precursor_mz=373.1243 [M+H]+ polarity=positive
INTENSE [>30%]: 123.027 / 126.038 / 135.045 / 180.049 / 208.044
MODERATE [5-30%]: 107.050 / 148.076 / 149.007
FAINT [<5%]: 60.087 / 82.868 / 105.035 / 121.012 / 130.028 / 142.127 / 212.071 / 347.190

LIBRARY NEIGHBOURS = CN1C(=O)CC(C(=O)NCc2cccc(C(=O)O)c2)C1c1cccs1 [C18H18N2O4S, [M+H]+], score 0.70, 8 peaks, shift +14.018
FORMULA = C19H20N2O4S
DIAGNOSTIC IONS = 105.035 = benzoyl
SMILES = CN(Cc1ccc(C(=O)O)cc1)C(=O)C1CC(=O)N(C)C1c1cccs1
INSTRUMENT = Bruker timsTOF Pro 2
COLLISION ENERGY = 40 eV
CCS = 206.8
